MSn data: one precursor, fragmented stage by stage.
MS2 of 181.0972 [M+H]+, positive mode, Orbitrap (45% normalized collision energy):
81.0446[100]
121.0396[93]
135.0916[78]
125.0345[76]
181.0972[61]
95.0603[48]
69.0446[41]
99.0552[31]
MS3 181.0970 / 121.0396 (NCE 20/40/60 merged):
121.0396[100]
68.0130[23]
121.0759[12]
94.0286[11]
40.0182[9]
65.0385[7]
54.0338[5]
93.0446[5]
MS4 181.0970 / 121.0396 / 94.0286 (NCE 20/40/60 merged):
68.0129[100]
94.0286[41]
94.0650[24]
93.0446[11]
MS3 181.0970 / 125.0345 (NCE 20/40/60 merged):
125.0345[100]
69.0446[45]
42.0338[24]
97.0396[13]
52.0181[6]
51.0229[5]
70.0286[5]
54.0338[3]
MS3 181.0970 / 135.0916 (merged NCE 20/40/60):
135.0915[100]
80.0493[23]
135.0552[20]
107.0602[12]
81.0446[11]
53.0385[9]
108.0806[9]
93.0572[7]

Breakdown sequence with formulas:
C9H13N2O2+, minus C3H8O gives C6H5N2O+, minus CHN gives C5H4NO+
C9H13N2O2+, minus C4H8 gives C5H5N2O2+
C9H13N2O2+, minus CH2O2 gives C8H11N2+
1. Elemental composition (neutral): C9H12N2O2
2. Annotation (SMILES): C1(C)CCn2ncc(C(=O)O)c2C1
